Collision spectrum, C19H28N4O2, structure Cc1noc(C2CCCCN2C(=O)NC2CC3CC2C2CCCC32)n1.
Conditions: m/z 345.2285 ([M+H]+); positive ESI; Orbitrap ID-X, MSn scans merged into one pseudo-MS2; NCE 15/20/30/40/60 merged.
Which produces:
{"MZ": [56.0495,84.0808,168.1133,261.1961],
 "height": [128,999,591,20],
 "ion": ["C3H6N+","C5H10N+","C8H14N3O+","C16H25N2O+"]}
